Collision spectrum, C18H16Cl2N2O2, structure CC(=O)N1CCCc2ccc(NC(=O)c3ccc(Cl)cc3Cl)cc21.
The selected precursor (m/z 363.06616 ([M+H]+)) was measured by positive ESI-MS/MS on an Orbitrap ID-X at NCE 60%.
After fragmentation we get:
# Peak m/z, RelativeIntensity, label
105.06959, 2.7, C8H9+
117.05700, 3.8, C8H7N+
122.05971, 33.9, 
132.08048, 21.4, C9H10N+
146.05969, 8.9, C9H8NO+
147.09137, 4.9, C9H11N2+
150.09102, 29.5, 
172.95525, 100.0, C7H3Cl2O+
174.09109, 5.9, C11H12NO+
293.02387, 26.7, C14H11Cl2N2O+
303.04437, 4.1, C16H13Cl2N2+
321.05472, 4.2, C16H15Cl2N2O+
